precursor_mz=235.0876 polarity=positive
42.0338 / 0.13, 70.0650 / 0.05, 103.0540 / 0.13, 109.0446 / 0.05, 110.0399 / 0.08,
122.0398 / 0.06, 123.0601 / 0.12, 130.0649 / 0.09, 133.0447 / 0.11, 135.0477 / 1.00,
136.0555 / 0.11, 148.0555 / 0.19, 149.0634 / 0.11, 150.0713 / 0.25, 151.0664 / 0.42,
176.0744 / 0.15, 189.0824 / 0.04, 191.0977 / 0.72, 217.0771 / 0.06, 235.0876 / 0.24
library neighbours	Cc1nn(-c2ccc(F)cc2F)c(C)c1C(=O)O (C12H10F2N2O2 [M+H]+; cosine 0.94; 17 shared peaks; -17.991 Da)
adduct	[M+H]+
formula	C12H11FN2O2
precursor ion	C12H12FN2O2+
smiles	Cc1nn(-c2ccc(F)cc2)c(C)c1C(=O)O
instrument	Orbitrap ID-X
collision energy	NCE 45
